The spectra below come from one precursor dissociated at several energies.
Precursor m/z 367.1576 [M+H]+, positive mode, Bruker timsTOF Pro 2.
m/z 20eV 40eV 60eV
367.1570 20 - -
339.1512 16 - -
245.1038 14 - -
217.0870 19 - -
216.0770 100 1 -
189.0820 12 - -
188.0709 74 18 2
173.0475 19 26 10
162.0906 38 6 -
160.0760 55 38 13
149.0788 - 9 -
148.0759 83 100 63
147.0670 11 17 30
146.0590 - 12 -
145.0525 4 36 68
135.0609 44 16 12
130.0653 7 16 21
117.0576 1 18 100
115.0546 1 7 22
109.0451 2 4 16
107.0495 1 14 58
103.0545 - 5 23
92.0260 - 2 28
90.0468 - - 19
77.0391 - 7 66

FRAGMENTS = 245.1038 C12H13N4O2+, 217.0870 C11H10FN4+, 216.0770 C11H10N3O2+, 162.0906 C10H12NO+, 160.0760 C10H10NO+, 147.0670 C7H7N4+, 135.0609 C9H8F+, 130.0653 C9H8N+
FORMULA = C20H19FN4O2
SMILES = COc1cccc(-n2nnc(C(=O)NC3CC3c3cccc(F)c3)c2C)c1
